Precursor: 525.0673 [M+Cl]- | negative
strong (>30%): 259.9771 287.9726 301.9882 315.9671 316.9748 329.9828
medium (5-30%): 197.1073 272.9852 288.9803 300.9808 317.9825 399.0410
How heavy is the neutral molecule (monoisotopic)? 490.0975. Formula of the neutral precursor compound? C23H21Cl2FN4O3. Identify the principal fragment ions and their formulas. 399.0410 C19H13Cl2N4O2-, 329.9828 C15H6Cl2N3O2-, 315.9671 C14H4Cl2N3O2-. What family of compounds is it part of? Diazanaphthalenes / Benzodiazines. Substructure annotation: amide; methoxy; aniline nitrogen; benzene ring; piperidine; pyrimidine; aryl fluoride. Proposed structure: C=CC(=O)N1CCC(Oc2cc3c(Nc4ccc(Cl)c(Cl)c4F)ncnc3cc2OC)CC1. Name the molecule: Poziotinib. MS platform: Orbitrap ID-X. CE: 60% (normalized).
